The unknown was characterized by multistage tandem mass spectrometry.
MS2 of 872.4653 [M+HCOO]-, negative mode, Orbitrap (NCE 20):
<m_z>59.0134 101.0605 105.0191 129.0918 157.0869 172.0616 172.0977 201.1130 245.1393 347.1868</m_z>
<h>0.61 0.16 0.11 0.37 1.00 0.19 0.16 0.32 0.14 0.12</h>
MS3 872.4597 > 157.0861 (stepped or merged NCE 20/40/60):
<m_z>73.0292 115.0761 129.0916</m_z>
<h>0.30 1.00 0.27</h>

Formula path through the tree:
C43H70NO17- -(C35H57NO14)-> C8H13O3-
1. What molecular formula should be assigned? C42H69NO15
2. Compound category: Carbohydrates and carbohydrate conjugates
3. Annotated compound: josamycin
4. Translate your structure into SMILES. COC1C(OC(C)=O)CC(=O)OC(C)CC=CC=CC(O)C(C)CC(CC=O)C1OC1OC(C)C(OC2CC(C)(O)C(OC(=O)CC(C)C)C(C)O2)C(N(C)C)C1O
